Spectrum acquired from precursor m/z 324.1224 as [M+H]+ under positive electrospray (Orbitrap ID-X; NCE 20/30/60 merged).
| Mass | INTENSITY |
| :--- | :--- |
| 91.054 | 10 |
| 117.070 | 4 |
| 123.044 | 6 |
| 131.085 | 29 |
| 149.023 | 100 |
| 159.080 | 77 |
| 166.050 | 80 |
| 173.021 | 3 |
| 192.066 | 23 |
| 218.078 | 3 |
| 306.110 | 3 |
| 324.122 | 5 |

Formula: C19H17NO4
Groups: amide; benzene ring; furan
Smiles: CC(Cc1cc2ccccc2o1)NC(=O)c1ccc2c(c1)OCO2
